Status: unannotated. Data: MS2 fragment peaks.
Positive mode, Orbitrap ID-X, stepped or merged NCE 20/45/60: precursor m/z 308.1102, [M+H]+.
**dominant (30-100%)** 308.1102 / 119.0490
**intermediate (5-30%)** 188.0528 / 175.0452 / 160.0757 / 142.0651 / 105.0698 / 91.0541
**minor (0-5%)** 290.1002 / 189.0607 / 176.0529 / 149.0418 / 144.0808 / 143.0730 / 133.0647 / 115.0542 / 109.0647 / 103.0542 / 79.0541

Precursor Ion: C19H18NOS+
Fragments: 188.0528 C11H10NS+; 175.0452 C10H9NS+; 142.0651 C10H8N+; 119.0490 C8H7O+; 105.0698 C8H9+
Formula: C19H17NOS
Smiles: Cc1ccc(C(=O)CSc2cc(C)c3ccccc3n2)cc1
